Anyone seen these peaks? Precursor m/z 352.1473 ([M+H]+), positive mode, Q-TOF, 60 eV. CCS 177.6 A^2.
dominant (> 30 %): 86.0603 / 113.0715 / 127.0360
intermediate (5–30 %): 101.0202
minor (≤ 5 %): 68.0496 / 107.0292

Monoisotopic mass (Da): 351.1394
Proposed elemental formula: C17H19F2N3O3
Fragment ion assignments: 127.0360 C7H5F2+, 113.0715 C5H9N2O+, 107.0292 C7H4F+, 86.0603 C4H8NO+
Substructures: amide; benzene ring; morpholine; aryl fluoride
Structure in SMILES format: CC(C)c1nnc(C2COCCN2C(=O)Cc2cc(F)ccc2F)o1
